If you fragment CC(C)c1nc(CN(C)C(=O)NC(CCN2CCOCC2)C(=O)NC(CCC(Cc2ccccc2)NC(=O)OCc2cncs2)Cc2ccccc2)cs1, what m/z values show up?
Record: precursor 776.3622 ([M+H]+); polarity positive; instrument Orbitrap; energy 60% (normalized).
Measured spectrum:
idx,Peak m/z,Relative,label
1,98.0055,1.00,C4H4NS+
2,100.0753,0.26,C5H10NO+
3,127.0498,0.23,
4,91.0539,0.21,C7H7+
5,70.9946,0.13,
6,117.0695,0.12,C9H9+
7,131.0850,0.11,C10H11+
8,140.0524,0.09,C7H10NS+
9,44.9792,0.06,
10,99.0185,0.06,
11,188.0522,0.04,
12,56.0492,0.04,C3H6N+
13,128.0616,0.03,C10H8+
14,129.0694,0.03,C10H9+
15,197.0922,0.03,C9H13N2O3+
16,114.0909,0.03,C6H12NO+
17,84.0444,0.02,C4H6NO+
